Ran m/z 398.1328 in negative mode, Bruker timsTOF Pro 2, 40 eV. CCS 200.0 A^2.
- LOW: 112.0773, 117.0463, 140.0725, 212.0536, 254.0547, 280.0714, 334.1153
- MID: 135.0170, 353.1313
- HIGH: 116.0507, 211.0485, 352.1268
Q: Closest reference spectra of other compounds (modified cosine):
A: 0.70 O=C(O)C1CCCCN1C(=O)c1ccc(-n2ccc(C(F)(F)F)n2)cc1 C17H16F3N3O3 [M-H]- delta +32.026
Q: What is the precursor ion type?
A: [M+HCOO]-
Q: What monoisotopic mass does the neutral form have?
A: 353.1351
Q: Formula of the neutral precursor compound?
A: C17H18F3N3O2
Q: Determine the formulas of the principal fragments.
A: 352.1268 C17H17F3N3O2-, 211.0485 C10H6F3N2-, 116.0507 C8H6N-
Q: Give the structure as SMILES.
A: O=C(NC1CCC(O)CC1)c1ccc(-n2ccc(C(F)(F)F)n2)cc1
Q: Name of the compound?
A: N-(4-hydroxycyclohexyl)-4-[3-(trifluoromethyl)-1H-pyrazol-1-yl]benzamide
